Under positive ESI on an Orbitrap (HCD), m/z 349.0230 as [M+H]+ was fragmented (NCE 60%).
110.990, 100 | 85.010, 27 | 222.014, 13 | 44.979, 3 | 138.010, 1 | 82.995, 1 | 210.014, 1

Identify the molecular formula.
C16H13ClN2OS2
Contained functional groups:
amide; benzene ring; thiophene; thiazole; aryl chloride
In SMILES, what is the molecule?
c1(Cl)ccc(-c2nc(CCNC(=O)c3cccs3)cs2)cc1
